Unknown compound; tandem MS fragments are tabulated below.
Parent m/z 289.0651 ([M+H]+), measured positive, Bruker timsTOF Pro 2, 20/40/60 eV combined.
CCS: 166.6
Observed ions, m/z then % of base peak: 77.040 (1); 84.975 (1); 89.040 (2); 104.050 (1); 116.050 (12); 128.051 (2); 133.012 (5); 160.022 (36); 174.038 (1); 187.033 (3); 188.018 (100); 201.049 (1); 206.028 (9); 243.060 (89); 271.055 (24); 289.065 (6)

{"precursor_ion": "C14H13N2O3S+", "formula": "C14H12N2O3S", "groups": "carboxylic acid; amide; benzene ring; thiazole", "smiles": "O=C(NC1(C(=O)O)CC1)c1csc(-c2ccccc2)n1"}
